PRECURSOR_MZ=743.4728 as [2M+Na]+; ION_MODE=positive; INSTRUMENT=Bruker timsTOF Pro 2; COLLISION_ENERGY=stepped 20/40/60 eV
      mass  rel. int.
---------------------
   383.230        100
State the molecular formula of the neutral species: C21H32N2O3.
